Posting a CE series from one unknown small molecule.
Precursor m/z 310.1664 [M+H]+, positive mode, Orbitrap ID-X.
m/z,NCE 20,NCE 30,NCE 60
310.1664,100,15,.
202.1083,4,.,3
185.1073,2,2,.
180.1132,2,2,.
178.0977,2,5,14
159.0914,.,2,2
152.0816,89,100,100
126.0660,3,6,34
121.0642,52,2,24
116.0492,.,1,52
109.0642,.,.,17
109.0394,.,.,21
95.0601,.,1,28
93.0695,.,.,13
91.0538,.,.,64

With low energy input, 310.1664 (C17H20N5O+) is the prominent product ion; with high energy input, 152.0816 (C7H10N3O+) is.
Question: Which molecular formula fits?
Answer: C17H19N5O
Question: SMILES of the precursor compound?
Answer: COc1ccnc(N2CCN(Cc3ccc(C#N)cc3)CC2)n1
